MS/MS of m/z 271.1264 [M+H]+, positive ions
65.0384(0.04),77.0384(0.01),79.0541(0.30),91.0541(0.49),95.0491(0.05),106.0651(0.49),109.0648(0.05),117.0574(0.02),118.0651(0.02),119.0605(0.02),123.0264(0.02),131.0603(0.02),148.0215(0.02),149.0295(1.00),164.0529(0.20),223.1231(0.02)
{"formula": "C16H18N2S", "precursor_ion": "C16H19N2S+", "fragments": "164.0529 C9H10NS+; 149.0295 C8H7NS+; 106.0651 C7H8N+; 91.0541 C7H7+; 79.0541 C6H7+", "smiles": "CSC(=Nc1ccc(C)cc1)Nc1ccc(C)cc1", "instrument": "Orbitrap ID-X", "collision_energy": "NCE 60%"}
